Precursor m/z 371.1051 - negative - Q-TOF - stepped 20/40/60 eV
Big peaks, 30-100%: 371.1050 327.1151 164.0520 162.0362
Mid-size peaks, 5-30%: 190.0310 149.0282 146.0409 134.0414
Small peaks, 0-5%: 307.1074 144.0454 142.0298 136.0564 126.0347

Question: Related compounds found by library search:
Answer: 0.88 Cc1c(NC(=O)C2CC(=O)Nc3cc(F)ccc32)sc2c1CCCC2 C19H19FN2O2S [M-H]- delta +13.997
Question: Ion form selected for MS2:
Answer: [M-H]-
Question: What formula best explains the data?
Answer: C19H17FN2O5
Question: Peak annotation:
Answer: 327.1151 C18H16FN2O3-, 164.0520 C9H7FNO-, 162.0362 C9H5FNO-
Question: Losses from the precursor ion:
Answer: CO2 (carbon dioxide) to 327.1151
Question: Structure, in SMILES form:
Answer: COc1ccc(CNC(=O)C2CC(=O)Nc3cc(F)ccc32)cc1C(=O)O
